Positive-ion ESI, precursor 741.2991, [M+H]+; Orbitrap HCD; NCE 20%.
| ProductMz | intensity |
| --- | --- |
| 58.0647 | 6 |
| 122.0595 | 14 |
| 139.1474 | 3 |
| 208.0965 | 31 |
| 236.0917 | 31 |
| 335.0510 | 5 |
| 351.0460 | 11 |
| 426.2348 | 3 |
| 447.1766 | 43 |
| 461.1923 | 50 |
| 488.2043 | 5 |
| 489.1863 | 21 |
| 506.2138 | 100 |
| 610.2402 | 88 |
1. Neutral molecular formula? C37H48N4O8S2
2. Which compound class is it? Amino acids, peptides, and analogues
3. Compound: Odevixibat
4. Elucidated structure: CCCCC1(CCCC)CN(c2ccccc2)c2cc(SC)c(OCC(=O)NC(C(=O)NC(CC)C(=O)O)c3ccc(O)cc3)cc2S(=O)(=O)N1
